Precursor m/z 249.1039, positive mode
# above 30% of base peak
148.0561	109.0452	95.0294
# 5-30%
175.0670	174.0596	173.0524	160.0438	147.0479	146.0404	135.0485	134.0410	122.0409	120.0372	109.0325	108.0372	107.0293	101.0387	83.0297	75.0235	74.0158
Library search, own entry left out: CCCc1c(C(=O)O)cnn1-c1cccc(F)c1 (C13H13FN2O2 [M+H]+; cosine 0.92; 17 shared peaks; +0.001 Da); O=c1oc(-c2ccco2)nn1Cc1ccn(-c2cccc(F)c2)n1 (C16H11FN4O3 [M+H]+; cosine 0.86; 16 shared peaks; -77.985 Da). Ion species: [M+H]+. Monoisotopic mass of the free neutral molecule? 248.0961. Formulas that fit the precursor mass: C15H17ClO (-0.7 ppm), C13H13FN2O2 (+2.1 ppm), C10H14F2N2O3 (-2.5 ppm), C8H16N4O3S (+9.3 ppm); 17 CHNOPSFCl formulas within 10 ppm. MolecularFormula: C13H13FN2O2. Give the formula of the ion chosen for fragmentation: C13H14FN2O2+. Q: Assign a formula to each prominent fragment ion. 175.0670 C10H8FN2+; 174.0596 C10H7FN2+; 173.0524 C10H6FN2+; 160.0438 C9H5FN2+; 146.0404 C9H5FN+; 109.0452 C7H6F+; 95.0294 C6H4F+; 75.0235 C6H3+. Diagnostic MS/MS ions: 109.0452 = fluorobenzyl. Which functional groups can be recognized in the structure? carboxylic acid; benzene ring; pyrazole; aryl fluoride. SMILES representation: CCCc1c(C(=O)O)cnn1-c1ccc(F)cc1. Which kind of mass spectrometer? Bruker timsTOF Pro 2. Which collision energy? 60 eV. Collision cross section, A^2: 152.9.
